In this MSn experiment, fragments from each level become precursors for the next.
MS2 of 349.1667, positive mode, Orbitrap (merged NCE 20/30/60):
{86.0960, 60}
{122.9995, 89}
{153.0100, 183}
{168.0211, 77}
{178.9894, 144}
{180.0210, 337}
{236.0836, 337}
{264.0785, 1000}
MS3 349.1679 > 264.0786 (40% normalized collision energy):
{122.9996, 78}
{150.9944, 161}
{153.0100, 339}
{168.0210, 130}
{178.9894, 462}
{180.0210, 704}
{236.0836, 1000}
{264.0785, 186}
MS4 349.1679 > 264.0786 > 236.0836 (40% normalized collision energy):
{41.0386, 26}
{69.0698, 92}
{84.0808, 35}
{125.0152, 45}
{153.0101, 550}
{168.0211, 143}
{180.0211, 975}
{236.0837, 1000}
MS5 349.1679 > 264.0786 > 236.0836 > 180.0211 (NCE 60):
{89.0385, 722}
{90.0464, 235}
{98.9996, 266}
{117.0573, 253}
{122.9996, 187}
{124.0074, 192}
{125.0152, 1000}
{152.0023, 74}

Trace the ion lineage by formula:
C19H26ClN2O2+ -(C5H11N)-> C14H15ClNO2+ -(CO)-> C13H15ClNO+ -(C4H8)-> C9H7ClNO+
{"adduct": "[M+H]+", "formula": "C19H25ClN2O2", "name": "2-[2-chloro-6-(piperidine-1-carbonyl)phenyl]-1-(piperidin-1-yl)ethan-1-one", "smiles": "O=C(Cc1c(Cl)cccc1C(=O)N1CCCCC1)N1CCCCC1"}
